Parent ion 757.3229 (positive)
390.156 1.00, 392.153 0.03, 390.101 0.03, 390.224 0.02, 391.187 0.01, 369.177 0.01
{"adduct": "[2M+Na]+", "neutral_mass": "367.1663", "formula": "C18H26ClN3O3", "instrument": "Bruker timsTOF Pro 2", "collision_energy": "20/40/60 eV combined"}
